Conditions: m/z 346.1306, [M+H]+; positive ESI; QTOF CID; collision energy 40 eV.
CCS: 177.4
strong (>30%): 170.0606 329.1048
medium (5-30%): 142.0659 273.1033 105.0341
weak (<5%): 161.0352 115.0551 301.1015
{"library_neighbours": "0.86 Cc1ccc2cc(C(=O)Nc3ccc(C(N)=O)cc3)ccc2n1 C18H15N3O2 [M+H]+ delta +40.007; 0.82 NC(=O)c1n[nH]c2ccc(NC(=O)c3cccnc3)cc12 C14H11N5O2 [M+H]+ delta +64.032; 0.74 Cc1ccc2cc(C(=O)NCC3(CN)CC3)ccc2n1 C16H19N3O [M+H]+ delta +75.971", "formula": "C19H15N5O2", "fragments": "329.1048 C19H13N4O2+, 170.0606 C11H8NO+, 142.0659 C10H8N+, 105.0341 C7H5O+", "diagnostic_ions": "105.0341 = benzoyl", "groups": "amide; benzene ring; pyridine; pyrazole", "smiles": "Cc1ccc2cc(C(=O)Nc3ccc4[nH]nc(C(N)=O)c4c3)ccc2n1", "name": "N-(3-carbamoyl-1H-indazol-5-yl)-2-methylquinoline-6-carboxamide"}
